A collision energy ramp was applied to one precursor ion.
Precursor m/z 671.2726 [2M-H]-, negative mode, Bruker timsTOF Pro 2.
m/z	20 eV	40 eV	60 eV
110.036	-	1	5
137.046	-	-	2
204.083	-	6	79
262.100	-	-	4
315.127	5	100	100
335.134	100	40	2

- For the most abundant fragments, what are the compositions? 315.127 C16H16FN4O2-; 204.083 C12H11FNO-
- Which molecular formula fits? C16H18F2N4O2
- Best-matching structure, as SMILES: O=C(NCCc1n[nH]c(=O)[nH]1)C1(c2ccc(F)cc2F)CCCC1
